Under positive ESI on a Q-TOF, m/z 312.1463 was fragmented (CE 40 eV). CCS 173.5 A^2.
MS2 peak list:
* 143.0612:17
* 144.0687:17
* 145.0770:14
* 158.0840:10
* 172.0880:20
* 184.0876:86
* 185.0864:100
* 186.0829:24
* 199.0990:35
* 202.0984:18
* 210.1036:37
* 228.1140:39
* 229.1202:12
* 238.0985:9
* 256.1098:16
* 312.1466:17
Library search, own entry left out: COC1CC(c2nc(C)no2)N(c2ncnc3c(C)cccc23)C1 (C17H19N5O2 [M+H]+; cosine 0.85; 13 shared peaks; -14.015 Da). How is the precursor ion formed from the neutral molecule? [M+H]+. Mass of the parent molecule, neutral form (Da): 311.1382. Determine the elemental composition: C16H17N5O2. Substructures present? alcohol, benzene ring, pyrrolidine, pyrimidine. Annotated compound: (3S,5R)-5-(3-methyl-1,2,4-oxadiazol-5-yl)-1-(8-methylquinazolin-4-yl)pyrrolidin-3-ol. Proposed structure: Cc1noc(C2CC(O)CN2c2ncnc3c(C)cccc23)n1.
